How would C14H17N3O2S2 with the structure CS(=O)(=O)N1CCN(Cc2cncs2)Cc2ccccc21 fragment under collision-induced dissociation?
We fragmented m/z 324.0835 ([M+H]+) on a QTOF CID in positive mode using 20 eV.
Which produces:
strong (>30%): 98.006 [C4H4NS+] 225.070 [C10H13N2O2S+] 324.084 [C14H18N3O2S2+]
medium (5-30%): 146.084 [C9H10N2+] 147.092 [C9H11N2+] 239.085 [C11H15N2O2S+] 245.099 [C13H15N3S+]
weak (<5%): 126.025 [C5H6N2S+]
